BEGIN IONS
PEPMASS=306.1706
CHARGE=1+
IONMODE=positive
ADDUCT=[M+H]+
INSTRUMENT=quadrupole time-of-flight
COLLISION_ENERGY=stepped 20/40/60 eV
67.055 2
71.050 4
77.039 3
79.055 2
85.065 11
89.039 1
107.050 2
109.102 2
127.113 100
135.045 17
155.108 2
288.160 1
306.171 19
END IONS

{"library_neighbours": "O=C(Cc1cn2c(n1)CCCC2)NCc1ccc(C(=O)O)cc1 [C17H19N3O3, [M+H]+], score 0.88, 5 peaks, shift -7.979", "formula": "C17H23NO4", "fragments": "135.045 C8H7O2+; 127.113 C8H15O+; 85.065 C5H9O+", "diagnostic_ions": "77.039 = phenyl", "smiles": "CC(C)(C(=O)NCc1cccc(C(=O)O)c1)C1CCCCO1"}
